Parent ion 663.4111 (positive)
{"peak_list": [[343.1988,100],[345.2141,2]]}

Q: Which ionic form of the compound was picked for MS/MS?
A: [2M+Na]+
Q: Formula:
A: C18H28N2O3
Q: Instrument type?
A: Bruker timsTOF Pro 2
Q: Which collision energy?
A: 20 eV
Q: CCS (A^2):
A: 247.5
